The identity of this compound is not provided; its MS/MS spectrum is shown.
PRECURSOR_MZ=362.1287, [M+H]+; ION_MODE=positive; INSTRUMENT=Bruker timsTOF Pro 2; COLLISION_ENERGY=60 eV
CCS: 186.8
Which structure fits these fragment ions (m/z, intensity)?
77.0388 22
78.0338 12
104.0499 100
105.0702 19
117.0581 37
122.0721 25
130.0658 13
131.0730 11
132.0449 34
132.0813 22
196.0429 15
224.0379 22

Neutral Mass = 361.1209
Precursor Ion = C16H20N5O3S+
Formula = C16H19N5O3S
Rdbe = 10
Smiles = O=C(NCc1nnc2n1CCC2)c1cccc(N2CCCS2(=O)=O)c1
